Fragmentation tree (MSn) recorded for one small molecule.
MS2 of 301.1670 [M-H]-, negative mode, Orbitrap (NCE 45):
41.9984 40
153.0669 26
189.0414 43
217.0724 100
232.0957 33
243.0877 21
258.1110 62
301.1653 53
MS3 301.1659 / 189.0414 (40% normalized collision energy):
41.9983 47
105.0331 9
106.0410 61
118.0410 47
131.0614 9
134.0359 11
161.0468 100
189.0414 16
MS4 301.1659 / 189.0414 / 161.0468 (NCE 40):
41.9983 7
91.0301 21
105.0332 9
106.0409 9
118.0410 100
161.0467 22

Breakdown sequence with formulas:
C16H21N4O2-, minus C8H16 gives C8H5N4O2-, minus CO gives C7H5N4O-
{"formula": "C16H22N4O2", "class": "Amino acids, peptides, and analogues", "smiles": "C=CC(C)(C)c1[nH]cnc1C=C1NC(=O)C(C(C)C)NC1=O", "name": "Aurantiamine", "main_genus": "Penicillium"}
